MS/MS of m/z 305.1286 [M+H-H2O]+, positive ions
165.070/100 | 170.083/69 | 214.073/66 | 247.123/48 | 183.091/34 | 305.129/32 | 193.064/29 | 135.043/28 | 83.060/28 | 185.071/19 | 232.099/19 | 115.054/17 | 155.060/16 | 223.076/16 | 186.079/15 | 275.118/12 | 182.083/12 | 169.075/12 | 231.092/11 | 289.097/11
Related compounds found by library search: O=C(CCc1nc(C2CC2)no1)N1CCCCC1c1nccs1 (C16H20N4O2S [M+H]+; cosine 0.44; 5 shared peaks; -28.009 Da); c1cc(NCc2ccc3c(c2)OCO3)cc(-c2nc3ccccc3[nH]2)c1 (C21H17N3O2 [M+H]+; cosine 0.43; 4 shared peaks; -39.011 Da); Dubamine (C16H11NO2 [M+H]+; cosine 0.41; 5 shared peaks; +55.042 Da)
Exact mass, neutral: 322.1317
What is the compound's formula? C19H18N2O3
Peak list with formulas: 214.073 C12H10N2O2+, 170.083 C11H10N2+, 165.070 C13H9+
Best-matching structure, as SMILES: Cn1ccnc1CC(O)(c1ccccc1)c1ccc2c(c1)OCO2
Which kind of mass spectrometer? Orbitrap ID-X
Energy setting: NCE 60%
